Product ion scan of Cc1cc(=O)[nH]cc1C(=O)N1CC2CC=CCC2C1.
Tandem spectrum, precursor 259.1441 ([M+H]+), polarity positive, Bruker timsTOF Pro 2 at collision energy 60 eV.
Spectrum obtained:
65.0385 / 12, 67.0553 / 5, 68.0495 / 12, 77.0386 / 27, 78.0338 / 4, 79.0544 / 24, 80.0496 / 80, 81.0334 / 6, 81.0702 / 5, 82.0647 / 6, 90.0343 / 8, 91.0545 / 21, 92.0495 / 8, 93.0337 / 3, 95.0858 / 14, 105.0706 / 4, 108.0447 / 100, 118.0294 / 7, 124.1123 / 4, 136.0395 / 47
Ion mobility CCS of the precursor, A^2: 165.3
